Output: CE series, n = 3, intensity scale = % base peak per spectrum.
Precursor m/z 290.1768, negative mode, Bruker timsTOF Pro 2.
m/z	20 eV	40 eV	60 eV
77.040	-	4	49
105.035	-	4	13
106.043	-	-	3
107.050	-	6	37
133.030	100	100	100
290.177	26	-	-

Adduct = [M-H]-
Fragments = 133.030 C8H5O2-, 107.050 C7H7O-, 105.035 C7H5O-, 77.040 C6H5-
Formula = C17H25NO3
Smiles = C1CCCC(CN(CCO)C(=O)Cc2ccccc2O)C1
